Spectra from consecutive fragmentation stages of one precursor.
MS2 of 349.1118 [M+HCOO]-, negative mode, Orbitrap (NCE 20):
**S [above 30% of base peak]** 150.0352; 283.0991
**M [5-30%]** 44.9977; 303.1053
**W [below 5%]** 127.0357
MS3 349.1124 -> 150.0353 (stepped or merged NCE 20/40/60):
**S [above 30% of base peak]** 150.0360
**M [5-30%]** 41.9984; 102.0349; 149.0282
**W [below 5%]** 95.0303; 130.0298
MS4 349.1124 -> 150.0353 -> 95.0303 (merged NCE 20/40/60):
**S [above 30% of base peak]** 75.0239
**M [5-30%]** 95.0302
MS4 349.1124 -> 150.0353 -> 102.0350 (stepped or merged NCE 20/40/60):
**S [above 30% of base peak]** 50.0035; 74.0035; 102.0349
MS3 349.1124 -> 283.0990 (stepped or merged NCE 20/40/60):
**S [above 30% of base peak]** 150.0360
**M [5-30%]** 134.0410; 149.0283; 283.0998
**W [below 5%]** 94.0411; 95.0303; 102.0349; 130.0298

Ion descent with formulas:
C16H15F2N4O3- -(CH3FO2)-> C15H12FN4O-
FORMULA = C15H14F2N4O
SMILES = O=C(Cc1ccc(F)cc1F)NC1CN(c2cnccn2)C1
